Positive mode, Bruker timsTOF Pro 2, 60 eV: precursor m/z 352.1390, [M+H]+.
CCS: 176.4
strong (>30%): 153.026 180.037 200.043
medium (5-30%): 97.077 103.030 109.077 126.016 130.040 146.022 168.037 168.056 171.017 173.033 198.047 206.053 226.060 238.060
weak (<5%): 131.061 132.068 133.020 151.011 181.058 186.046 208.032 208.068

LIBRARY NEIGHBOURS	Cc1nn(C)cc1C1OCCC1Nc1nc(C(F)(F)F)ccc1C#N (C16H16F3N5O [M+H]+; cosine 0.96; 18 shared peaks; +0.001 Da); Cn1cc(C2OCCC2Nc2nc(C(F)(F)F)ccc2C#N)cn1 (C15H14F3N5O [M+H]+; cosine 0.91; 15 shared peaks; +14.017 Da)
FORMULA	C16H16F3N5O
PRECURSOR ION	C16H17F3N5O+
FRAGMENTS	200.043 C8H5F3N3+, 180.037 C8H4F2N3+, 153.026 C7H3F2N2+
SMILES	Cc1c(C2OCCC2Nc2nc(C(F)(F)F)ccc2C#N)cnn1C
NAME	2-{[(2R,3S)-2-(1,5-dimethyl-1H-pyrazol-4-yl)oxolan-3-yl]amino}-6-(trifluoromethyl)pyridine-3-carbonitrile
